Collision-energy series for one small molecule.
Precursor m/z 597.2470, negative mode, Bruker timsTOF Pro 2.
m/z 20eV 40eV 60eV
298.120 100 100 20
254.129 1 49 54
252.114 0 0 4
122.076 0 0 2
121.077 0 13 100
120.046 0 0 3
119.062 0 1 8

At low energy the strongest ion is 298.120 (C16H16N3O3-), but at high energy 121.077 (C7H9N2-) outgrows it.
Adduct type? [2M-H]-
Assign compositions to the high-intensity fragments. 298.120 C16H16N3O3-; 254.129 C15H16N3O-; 121.077 C7H9N2-
What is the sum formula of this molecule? C16H17N3O3
Output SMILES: Cc1ccc(NC(=O)c2cnn3c2CCCC3)cc1C(=O)O
